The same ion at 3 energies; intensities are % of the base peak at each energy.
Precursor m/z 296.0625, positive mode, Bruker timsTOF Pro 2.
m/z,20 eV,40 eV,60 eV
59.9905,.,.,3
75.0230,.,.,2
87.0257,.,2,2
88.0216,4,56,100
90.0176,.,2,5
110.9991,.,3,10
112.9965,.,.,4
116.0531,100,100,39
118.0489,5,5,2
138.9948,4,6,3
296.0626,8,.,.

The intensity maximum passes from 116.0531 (C5H10NS+) at low energy to 88.0216 (C3H6NS+) at high energy.
1. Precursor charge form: [M+H]+
2. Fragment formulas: 116.0531 C5H10NS+; 88.0216 C3H6NS+
3. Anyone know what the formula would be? C13H14ClN3OS
4. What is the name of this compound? 4-{[5-(4-chlorophenyl)-1,2,4-oxadiazol-3-yl]methyl}thiomorpholine
5. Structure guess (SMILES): Clc1ccc(-c2nc(CN3CCSCC3)no2)cc1
